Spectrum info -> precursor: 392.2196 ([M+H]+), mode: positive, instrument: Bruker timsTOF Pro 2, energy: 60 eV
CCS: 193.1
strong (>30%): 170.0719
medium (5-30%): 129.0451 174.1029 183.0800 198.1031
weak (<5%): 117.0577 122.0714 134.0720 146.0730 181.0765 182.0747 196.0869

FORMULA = C21H25N7O
RDBE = 13
SMILES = Cc1nc(C(=O)N(C)C)nc(N2CCC(Nc3nccc4ccncc34)C2)c1C
